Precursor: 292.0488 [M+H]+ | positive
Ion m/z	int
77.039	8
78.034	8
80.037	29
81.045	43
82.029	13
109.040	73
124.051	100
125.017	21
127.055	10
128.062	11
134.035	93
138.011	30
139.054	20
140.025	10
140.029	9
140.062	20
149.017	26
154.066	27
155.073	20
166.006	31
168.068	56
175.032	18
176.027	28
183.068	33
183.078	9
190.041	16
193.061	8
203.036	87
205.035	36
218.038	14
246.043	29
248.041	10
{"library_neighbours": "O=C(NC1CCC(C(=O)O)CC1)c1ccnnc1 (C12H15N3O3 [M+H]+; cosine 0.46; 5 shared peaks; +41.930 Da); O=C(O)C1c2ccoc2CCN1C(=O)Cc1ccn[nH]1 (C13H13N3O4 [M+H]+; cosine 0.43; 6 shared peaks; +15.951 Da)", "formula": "C13H10ClN3O3", "fragments": "246.043 C12H9ClN3O+, 166.006 C8H5ClNO+, 138.011 C7H5ClN+, 134.035 C6H4N3O+, 124.051 C5H6N3O+, 109.040 C5H5N2O+, 81.045 C4H5N2+, 80.037 C4H4N2+", "diagnostic_ions": "125.017 = chlorobenzyl; 77.039 = phenyl", "smiles": "O=C(NC(C(=O)O)c1ccc(Cl)cc1)c1ccnnc1", "instrument": "Bruker timsTOF Pro 2", "collision_energy": "40 eV", "ccs": "174.4"}
